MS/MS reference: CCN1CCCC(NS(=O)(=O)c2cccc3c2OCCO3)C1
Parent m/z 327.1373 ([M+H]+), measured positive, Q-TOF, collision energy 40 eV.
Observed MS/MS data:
+++ (30-100%): m/z 112.113 84.081
++ (5-30%): m/z 327.137 135.045 107.013 98.097
+ (0-5%): m/z 199.007 110.097
CCS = 177.7
